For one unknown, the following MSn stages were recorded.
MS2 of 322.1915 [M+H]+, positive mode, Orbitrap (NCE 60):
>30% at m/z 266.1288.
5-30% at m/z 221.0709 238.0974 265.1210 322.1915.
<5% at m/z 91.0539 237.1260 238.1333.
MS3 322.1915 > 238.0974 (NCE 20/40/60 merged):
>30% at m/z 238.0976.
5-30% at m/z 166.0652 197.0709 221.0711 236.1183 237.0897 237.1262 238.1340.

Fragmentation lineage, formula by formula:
C20H24N3O+ -(C6H12)-> C14H12N3O+
1. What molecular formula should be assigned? C20H23N3O
2. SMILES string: CCCCOc1ccc(-c2c(C#N)c(N)nc3c2CCCC3)cc1
